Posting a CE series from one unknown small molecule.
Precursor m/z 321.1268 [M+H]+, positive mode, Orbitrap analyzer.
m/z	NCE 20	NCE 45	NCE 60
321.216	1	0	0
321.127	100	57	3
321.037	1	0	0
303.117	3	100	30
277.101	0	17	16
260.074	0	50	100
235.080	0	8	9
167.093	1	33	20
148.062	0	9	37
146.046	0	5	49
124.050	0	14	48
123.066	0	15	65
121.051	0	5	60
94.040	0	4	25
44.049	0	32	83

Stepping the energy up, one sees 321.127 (C14H15F2N6O+) lose its lead to 260.074 (C12H8F2N5+).
Write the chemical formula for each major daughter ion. 303.117 C14H13F2N6+; 277.101 C12H11F2N6+; 260.074 C12H8F2N5+; 148.062 C6H6N5+; 146.046 C6H4N5+; 44.049 C2H6N+
Write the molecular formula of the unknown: C14H14F2N6O
What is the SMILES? c1cc(Nc2nc(NCCO)c3cnn(C)c3n2)cc(F)c1F
